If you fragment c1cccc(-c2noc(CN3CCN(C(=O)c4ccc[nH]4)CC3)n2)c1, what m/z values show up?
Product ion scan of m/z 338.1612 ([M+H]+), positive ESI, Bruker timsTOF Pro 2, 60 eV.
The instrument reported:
66.034 / 5, 70.065 / 34, 82.065 / 2, 83.061 / 2, 84.069 / 13, 94.029 / 76, 99.092 / 100
CCS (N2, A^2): 188.0
